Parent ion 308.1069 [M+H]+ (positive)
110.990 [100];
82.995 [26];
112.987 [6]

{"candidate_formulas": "C14H17N3O3S (+1.8 ppm), C17H13F4N (+3.9 ppm), C14H17F4NS (-7.0 ppm), C15H18NO4P (+7.4 ppm), C14H14FN3O4 (+9.1 ppm); 46 CHNOPSFCl formulas within 10 ppm", "formula": "C14H17N3O3S", "fragments": "110.990 C5H3OS+; 82.995 C4H3S+", "rdbe": "8", "smiles": "Cc1noc(C(NC(=O)c2ccsc2)C2CCOCC2)n1", "instrument": "Bruker timsTOF Pro 2", "collision_energy": "60 eV", "ccs": "167.9"}
